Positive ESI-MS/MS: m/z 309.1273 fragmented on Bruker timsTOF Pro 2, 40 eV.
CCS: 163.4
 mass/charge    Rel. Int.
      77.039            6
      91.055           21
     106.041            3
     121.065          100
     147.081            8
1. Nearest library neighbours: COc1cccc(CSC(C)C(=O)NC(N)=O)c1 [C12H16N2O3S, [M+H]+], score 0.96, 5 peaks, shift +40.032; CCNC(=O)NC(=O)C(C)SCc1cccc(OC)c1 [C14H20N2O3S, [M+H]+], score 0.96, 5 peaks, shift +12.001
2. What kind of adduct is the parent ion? [M+H]+
3. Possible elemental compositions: C15H20N2O3S (+1.8 ppm), C17H21ClO3 (+6.8 ppm), C7H19ClF2N6O3 (+8.1 ppm); 42 CHNOPSFCl formulas within 10 ppm
4. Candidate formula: C15H20N2O3S
5. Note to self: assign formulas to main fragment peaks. 121.065 C8H9O+; 91.055 C7H7+; 77.039 C6H5+
6. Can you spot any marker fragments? 91.055 = benzyl/tropylium, 77.039 = phenyl
7. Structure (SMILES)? c1(CSC(C)C(=O)NC(=O)NC2CC2)cccc(OC)c1
